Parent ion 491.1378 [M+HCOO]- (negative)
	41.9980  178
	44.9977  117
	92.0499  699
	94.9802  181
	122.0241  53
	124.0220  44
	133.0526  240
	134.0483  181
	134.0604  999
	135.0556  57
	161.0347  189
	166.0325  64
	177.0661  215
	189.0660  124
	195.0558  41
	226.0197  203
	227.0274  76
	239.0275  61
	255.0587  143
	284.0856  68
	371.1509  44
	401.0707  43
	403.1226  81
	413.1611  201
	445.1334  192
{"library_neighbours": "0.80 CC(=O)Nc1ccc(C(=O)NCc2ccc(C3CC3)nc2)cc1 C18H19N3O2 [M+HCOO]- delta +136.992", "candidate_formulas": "C16H21ClF2N8O3 (+0.6 ppm), C15H30N2O9S2 (+0.7 ppm), C15H25ClF2N4O7 (+3.6 ppm), C24H22N4O3S (-3.7 ppm), C15H24F6O8 (+4.6 ppm); 135 CHNOPSFCl formulas within 5 ppm", "formula": "C24H22N4O3S", "diagnostic_ions": "41.9980 = cyanate", "smiles": "N(C(C)=O)c1ccc(C(=O)NCc2ccc3c(c2)Sc2ncccc2C(=O)N3CC)cc1", "name": "4-ACETAMIDO-N-[(6-ETHYL-5-OXO-5,6-DIHYDROPYRIDO[2,3-B][1,5]BENZOTHIAZEPIN-9-YL)METHYL]BENZAMIDE", "instrument": "Orbitrap ID-X", "collision_energy": "NCE 60"}
